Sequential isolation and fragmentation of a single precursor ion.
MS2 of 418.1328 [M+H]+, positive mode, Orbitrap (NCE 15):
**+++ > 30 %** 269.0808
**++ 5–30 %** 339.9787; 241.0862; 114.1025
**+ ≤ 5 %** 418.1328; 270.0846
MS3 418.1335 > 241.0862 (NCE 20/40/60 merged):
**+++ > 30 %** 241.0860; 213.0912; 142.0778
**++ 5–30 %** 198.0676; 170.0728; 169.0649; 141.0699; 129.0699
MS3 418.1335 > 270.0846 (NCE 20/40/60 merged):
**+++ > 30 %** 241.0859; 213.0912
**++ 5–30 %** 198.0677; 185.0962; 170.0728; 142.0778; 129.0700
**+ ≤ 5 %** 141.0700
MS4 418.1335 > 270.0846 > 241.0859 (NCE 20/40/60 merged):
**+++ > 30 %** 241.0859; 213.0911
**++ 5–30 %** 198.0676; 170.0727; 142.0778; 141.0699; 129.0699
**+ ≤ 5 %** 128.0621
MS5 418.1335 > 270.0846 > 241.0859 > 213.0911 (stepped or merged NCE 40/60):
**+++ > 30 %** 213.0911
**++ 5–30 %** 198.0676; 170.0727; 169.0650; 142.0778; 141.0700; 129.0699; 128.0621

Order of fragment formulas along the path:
C21H24NO6S+ -(C6H11NO3S)-> C15H13O3+
FORMULA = C21H23NO6S
SMILES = Cc1coc2c1c(C)cc1oc(=O)c(CC(=O)NC3(C)CCS(=O)(=O)C3)c(C)c12
